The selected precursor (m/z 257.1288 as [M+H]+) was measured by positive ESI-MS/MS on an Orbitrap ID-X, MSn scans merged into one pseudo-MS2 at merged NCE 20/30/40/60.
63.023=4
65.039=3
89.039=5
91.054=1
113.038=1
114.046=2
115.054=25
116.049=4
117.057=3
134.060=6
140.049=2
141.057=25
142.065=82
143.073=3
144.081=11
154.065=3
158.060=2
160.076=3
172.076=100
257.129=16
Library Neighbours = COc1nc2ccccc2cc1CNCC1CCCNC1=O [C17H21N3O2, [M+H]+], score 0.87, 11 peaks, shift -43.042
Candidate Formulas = C6H18FN6O2P (+0.9 ppm), C15H16N2O2 (+1.4 ppm), C10H19F3N2S (-2.3 ppm), C9H22Cl2N4 (-2.5 ppm), C12H17FN2O3 (-3.1 ppm); 10 CHNOPSFCl formulas within 5 ppm
Formula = C15H16N2O2
Precursor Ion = C15H17N2O2+
Smiles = c1cc2cccnc2c(CNC(=O)C2CC2)c1OC
